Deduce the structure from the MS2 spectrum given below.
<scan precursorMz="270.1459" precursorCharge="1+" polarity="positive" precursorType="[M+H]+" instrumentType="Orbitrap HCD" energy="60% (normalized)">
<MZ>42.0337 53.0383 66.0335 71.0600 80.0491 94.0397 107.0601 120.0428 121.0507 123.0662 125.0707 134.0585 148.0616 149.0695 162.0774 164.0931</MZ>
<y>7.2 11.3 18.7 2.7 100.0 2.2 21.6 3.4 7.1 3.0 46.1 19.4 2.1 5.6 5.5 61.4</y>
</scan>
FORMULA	C13H15N7
GROUPS	imidazole, pyrimidine
SMILES	Cc1cnc(Cn2cnc3c(N(C)C)ncnc32)cn1
NAME	N,N-dimethyl-9-[(5-methylpyrazin-2-yl)methyl]-9H-purin-6-amine
